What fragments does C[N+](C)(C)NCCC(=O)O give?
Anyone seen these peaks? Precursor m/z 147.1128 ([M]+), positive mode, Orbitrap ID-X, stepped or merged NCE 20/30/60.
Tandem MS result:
# high
58.065 / 59.073 / 147.113
